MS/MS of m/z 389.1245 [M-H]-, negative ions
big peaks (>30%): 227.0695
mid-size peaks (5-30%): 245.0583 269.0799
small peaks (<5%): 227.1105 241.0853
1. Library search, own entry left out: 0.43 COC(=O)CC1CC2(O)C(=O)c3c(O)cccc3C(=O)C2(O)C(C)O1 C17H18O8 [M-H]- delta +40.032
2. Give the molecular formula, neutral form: C20H22O8
3. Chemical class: Phenylpropanoids and polyketides > Stilbenes
4. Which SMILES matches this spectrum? c1ccccc1CC(=O)c1ccc(OC2OC(CO)C(O)C(O)C2O)cc1O
5. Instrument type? Orbitrap ID-X
6. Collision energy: 20% (normalized)
